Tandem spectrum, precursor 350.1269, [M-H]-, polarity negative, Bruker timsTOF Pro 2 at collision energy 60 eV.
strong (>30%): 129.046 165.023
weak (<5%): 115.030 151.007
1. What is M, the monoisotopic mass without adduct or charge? 351.1350
2. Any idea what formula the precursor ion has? C17H21ClN3O3-
3. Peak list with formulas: 165.023 C8H6ClN2-, 151.007 C7H4ClN2-, 129.046 C8H5N2-
4. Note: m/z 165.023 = C8H6ClN2-
5. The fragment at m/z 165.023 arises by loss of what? C9H15NO3
6. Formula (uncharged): C17H22ClN3O3
7. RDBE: 8
8. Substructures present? carboxylic acid; secondary amine; benzene ring; imidazole; aryl chloride
9. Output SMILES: C(NCc1nc2ccc(Cl)cc2n1C)C(C(=O)O)C1CCOCC1
10. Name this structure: 3-{[(6-chloro-1-methyl-1H-1,3-benzodiazol-2-yl)methyl]amino}-2-(oxan-4-yl)propanoic acid
